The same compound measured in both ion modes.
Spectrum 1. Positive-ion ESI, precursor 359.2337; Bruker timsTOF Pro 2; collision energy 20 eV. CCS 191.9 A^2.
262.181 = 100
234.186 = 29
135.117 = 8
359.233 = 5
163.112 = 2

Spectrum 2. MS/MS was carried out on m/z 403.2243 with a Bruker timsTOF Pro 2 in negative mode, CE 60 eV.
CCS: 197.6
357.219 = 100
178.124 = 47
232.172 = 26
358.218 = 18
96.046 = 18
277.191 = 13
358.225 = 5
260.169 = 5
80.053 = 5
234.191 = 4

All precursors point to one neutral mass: 358.2264 from 359.2337 as [M+H]+; 358.2261 from 403.2243 as [M+HCOO]-.
Formula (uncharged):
C21H30N2O3
Main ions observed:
from the [M+H]+ precursor, 262.181 C16H24NO2+; 234.186 C15H24NO+; 135.117 C10H15+
Write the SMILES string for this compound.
C12CC3CC(C1)CC(C(=O)NC(C(=O)NCc1ccoc1)C(C)C)(C2)C3
